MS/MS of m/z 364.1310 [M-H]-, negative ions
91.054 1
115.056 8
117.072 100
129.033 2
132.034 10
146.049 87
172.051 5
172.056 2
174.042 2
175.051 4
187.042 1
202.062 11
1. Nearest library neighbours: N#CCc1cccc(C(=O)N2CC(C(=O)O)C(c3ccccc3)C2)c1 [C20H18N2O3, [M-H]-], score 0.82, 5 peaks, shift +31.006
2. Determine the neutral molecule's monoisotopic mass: 365.1376
3. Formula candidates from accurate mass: C14H25Cl2N5O2 (-0.7 ppm), C20H19N3O4 (+2.0 ppm), C16H21FN5O2P (-9.3 ppm); 88 CHNOPSFCl formulas within 10 ppm
4. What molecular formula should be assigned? C20H19N3O4
5. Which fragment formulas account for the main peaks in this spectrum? 202.062 C10H8N3O2-, 175.051 C9H7N2O2-, 172.051 C9H6N3O-, 146.049 C8H6N2O-, 132.034 C7H4N2O-, 117.072 C9H9-, 115.056 C9H7-
6. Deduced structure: C(=O)(O)C1CN(C(=O)c2ccc3[nH]c(=O)n(C)c3c2)CC1c1ccccc1
7. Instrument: Bruker timsTOF Pro 2
8. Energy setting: 60 eV
9. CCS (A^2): 190.8
